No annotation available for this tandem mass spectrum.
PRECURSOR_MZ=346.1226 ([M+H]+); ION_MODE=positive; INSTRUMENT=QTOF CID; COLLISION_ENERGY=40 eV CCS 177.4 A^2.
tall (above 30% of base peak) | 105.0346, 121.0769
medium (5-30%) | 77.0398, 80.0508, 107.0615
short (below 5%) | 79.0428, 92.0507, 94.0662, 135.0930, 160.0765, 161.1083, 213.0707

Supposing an [M+H]+ ion, M works out to 346.1226 - 1.0073 = 345.1153 Da.
Taking C17H19N3O3S from the 71 candidates at 10 ppm (+1.8 ppm error, RDBE 10).
Working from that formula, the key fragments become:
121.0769 C7H9N2+, loss of C10H11NO3S
107.0615 C6H7N2+, loss of C11H13NO3S
105.0346 C7H5O+, loss of C10H15N3O2S; benzoyl
92.0507 C6H6N+, loss of C11H14N2O3S
80.0508 C5H6N+, loss of C12H14N2O3S
77.0398 C6H5+, loss of C11H15N3O3S; phenyl
Interpreted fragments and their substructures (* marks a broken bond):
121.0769 *N(C)Cc1ccncc1
107.0615 *N(*)Cc1ccncc1
105.0346 *C(=O)c1ccccc1
92.0507 *Cc1ccncc1
Spectrum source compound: CN(Cc1ccncc1)S(=O)(=O)C1CN(C(=O)c2ccccc2)C1, C17H19N3O3S.
